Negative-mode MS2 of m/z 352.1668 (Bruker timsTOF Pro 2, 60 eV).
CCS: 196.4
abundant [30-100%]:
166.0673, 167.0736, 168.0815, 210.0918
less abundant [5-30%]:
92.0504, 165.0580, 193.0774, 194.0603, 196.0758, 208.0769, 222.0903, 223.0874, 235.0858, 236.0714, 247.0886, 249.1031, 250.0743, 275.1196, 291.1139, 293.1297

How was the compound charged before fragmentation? [M-H]-. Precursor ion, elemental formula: C20H22N3O3-. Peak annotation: 210.0918 C14H12NO-, 168.0815 C12H10N-, 166.0673 C12H8N-. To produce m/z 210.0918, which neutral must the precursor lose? C6H10N2O2. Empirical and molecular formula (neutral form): C20H23N3O3. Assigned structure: NC(=O)CC1(O)CCCN(C(=O)c2cccc(Nc3ccccc3)c2)C1. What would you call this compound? 2-{3-hydroxy-1-[3-(phenylamino)benzoyl]piperidin-3-yl}acetamide.
